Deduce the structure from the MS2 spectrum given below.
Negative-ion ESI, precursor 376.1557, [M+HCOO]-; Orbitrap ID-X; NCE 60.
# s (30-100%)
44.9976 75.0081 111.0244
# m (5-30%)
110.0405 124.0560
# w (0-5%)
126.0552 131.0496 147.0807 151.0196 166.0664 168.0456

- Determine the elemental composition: C19H22FNO3
- Substructures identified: amide; alcohol; benzene ring; aryl fluoride
- In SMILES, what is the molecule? c1cc(F)ccc1OCC(=O)NCC(C)(O)CCc1ccccc1
